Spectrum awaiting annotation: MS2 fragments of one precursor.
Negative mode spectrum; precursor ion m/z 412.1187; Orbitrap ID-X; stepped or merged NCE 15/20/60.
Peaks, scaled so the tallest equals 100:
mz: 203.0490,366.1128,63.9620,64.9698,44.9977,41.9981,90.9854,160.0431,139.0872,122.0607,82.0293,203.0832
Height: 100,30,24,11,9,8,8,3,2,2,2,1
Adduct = [M+HCOO]-
Neutral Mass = 367.1202
Neutral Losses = CH2O2 (formic acid from the adduct) to 366.1128
Diagnostic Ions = 41.9981 = cyanate
Formula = C16H21N3O5S
Smiles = COc1ccc(CNC(=O)N2CC3(C2)C(C(N)=O)CCS3(=O)=O)cc1
